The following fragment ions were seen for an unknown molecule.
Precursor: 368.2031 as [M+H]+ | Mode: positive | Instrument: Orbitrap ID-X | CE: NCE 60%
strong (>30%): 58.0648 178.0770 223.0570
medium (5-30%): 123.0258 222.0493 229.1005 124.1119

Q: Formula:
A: C23H29NOS
Q: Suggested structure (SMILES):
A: CN(C)CC1CCCCC1C1(O)c2ccccc2CSc2ccccc21
